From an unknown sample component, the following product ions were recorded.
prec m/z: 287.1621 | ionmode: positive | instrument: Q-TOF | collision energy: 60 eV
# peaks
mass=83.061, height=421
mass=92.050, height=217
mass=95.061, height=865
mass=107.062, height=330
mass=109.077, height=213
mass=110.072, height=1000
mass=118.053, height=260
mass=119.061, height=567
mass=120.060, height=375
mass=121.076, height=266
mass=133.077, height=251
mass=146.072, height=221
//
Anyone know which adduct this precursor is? [M+H]+. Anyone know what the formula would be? C14H18N6O. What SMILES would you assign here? Cc1cc(NC2CCC(=O)NC2c2cnn(C)c2)ncn1. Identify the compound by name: (5R,6S)-6-(1-methyl-1H-pyrazol-4-yl)-5-[(6-methylpyrimidin-4-yl)amino]piperidin-2-one.
